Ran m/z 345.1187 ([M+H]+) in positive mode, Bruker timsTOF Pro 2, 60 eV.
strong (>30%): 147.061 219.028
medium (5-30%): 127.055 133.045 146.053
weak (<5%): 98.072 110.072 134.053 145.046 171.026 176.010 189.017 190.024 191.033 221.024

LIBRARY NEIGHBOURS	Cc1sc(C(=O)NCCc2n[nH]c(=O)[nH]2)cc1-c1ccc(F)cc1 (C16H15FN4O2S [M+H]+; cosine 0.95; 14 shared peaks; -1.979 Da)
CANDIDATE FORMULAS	C17H17FN4OS (+2.1 ppm), C9H13F5N8O (-5.3 ppm), C12H20N6O2S2 (+7.3 ppm), C11H17ClF4N6 (-7.3 ppm); 80 CHNOPSFCl formulas within 10 ppm
FORMULA	C17H17FN4OS
PRECURSOR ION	C17H18FN4OS+
FRAGMENTS	219.028 C12H8FOS+, 191.033 C11H8FS+, 190.024 C11H7FS+, 189.017 C11H6FS+, 171.026 C11H7S+
SMILES	Cc1sc(C(=O)NCc2nnc(C)n2C)cc1-c1ccc(F)cc1
